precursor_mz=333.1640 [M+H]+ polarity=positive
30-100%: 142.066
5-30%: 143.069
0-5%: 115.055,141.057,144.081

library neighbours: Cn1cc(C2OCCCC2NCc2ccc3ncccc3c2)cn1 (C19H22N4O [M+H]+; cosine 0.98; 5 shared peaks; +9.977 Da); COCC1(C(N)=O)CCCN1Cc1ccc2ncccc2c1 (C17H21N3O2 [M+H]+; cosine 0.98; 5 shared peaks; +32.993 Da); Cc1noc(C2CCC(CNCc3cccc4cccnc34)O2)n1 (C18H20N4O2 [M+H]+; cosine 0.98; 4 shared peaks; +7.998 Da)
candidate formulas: C15H22F6O (-2.3 ppm), C18H24N2O2S (+2.6 ppm), C11H27ClFN4O2P (+6.9 ppm); 53 CHNOPSFCl formulas within 10 ppm
formula: C18H24N2O2S
name: 2-methanesulfonyl-N-methyl-N-[(quinolin-8-yl)methyl]cyclohexan-1-amine
smiles: C1(S(C)(=O)=O)CCCCC1N(C)Cc1cccc2cccnc12
instrument: Bruker timsTOF Pro 2
collision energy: 40 eV
ccs: 170.7
